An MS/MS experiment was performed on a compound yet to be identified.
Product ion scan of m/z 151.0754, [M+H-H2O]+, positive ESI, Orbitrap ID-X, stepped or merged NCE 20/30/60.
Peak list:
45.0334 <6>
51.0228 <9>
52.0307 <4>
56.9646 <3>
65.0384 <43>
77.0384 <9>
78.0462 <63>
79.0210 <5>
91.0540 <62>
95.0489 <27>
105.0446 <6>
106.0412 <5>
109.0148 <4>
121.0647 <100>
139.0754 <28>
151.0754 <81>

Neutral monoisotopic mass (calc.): 168.0786
Which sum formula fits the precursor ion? C9H11O2+
Assign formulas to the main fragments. 121.0647 C8H9O+; 91.0540 C7H7+; 78.0462 C6H6+
Interpret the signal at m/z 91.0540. C7H7+
Neutral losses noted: CH2O (formaldehyde) to 121.0647
Hallmark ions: 121.0647 = methoxybenzyl, 91.0540 = benzyl/tropylium, 77.0384 = phenyl
MolecularFormula: C9H12O3
Sum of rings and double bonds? 4
Classification: Methoxybenzenes
Moieties: alcohol; methoxy; benzene ring
Inferred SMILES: COc1ccc(CO)c(OC)c1
So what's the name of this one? 2,4-Dimethoxybenzyl alcohol
